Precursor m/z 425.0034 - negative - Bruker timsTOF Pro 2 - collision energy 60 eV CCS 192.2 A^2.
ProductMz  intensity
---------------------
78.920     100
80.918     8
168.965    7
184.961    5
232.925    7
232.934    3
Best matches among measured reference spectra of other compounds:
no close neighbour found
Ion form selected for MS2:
[M-H]-
Candidate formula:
C14H15BrN6O3S
The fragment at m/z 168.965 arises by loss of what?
C7H8N6O3S
2D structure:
Cc1nc(Cn2nnc(NS(=O)(=O)c3ccc(Br)c(C)c3)c2C)no1
